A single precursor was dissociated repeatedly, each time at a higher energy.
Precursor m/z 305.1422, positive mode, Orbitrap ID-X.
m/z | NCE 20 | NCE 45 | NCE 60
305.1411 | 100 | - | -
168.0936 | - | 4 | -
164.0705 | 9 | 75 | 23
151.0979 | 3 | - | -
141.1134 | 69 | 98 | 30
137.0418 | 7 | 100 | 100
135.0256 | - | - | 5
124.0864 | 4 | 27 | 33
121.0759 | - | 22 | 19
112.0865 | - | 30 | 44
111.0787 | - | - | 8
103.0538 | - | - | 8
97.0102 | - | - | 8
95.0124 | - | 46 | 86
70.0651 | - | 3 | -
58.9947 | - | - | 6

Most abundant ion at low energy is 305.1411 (C15H21N4OS+); at high energy it is 137.0418 (C8H9S+).
Question: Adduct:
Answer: [M+H]+
Question: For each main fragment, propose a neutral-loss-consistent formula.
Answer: 141.1134 C6H13N4+, 137.0418 C8H9S+, 124.0864 C6H10N3+, 112.0865 C5H10N3+
Question: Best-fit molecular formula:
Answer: C15H20N4OS
Question: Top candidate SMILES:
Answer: CC(CNC(=O)C1CCCc2sccc21)c1nncn1C
